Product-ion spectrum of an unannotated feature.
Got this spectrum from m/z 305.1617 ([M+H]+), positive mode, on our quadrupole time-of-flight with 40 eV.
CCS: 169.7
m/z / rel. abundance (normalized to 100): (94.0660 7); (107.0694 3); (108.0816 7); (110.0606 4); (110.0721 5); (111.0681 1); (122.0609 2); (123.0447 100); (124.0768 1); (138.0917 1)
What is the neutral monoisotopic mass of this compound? 304.1535. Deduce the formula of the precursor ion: C15H21N4O3+. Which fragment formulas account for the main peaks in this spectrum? 123.0447 C7H7O2+, 110.0721 C5H8N3+, 110.0606 C6H8NO+, 108.0816 C7H10N+, 94.0660 C6H8N+. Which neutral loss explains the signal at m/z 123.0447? C8H14N4O. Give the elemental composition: C15H20N4O3. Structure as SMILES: COC1CN(C(=O)c2oc(C)cc2C)CC1c1cn(C)nn1.
